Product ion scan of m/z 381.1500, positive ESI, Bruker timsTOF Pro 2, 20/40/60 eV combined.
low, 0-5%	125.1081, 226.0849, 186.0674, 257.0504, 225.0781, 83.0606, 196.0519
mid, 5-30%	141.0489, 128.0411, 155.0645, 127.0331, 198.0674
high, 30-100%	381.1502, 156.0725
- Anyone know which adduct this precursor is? [M+H]+
- Provide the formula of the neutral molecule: C19H20N6OS
- Please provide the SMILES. CC(C)c1cnc(SCc2nc3c(cnn3-c3ccccc3)c(=O)[nH]2)n1C
